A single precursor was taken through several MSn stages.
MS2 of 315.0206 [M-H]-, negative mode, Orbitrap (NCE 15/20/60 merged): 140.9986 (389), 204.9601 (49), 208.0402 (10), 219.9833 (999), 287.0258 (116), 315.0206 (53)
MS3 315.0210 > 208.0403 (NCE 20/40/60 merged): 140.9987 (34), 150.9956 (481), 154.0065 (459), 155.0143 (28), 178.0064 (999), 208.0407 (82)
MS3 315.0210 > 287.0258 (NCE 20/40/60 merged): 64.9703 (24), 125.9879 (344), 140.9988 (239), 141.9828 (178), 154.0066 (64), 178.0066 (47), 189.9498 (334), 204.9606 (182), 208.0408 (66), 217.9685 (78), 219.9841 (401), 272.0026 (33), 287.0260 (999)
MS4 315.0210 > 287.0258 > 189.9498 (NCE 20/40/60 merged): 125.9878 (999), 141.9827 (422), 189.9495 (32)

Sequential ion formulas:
C12H12ClN2O4S- -(CO)-> C11H12ClN2O3S- -(C5H9N2)-> C6H3ClO3S-
1. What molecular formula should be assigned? C12H13ClN2O4S
2. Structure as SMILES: COc1ccc(S(=O)(=O)NCCc2cnoc2)cc1Cl
